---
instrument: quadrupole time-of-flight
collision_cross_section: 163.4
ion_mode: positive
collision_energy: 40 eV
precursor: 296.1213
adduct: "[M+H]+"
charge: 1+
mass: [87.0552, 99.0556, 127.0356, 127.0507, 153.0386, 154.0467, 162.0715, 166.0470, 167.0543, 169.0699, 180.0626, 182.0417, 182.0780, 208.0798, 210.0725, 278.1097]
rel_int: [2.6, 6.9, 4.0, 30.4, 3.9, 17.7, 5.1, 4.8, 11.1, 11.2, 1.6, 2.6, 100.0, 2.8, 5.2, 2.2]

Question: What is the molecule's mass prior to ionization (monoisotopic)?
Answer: 295.1132
Question: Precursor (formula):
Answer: C14H16F2N3O2+
Question: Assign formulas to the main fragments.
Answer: 210.0725 C11H10F2NO+; 182.0780 C10H10F2N+; 169.0699 C9H9F2N+; 167.0543 C9H7F2N+; 162.0715 C10H9FN+; 154.0467 C8H6F2N+; 127.0507 C5H7N2O2+; 99.0556 C4H7N2O+
Question: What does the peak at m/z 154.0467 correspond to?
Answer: C8H6F2N+
Question: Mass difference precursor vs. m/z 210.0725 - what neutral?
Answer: C3H6N2O
Question: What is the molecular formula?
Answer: C14H15F2N3O2
Question: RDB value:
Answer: 8
Question: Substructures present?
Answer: amide, imide, aniline nitrogen, urea, benzene ring, aryl fluoride
Question: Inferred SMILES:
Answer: O=C(CN1CCCc2cc(F)c(F)cc21)N1CCNC1=O
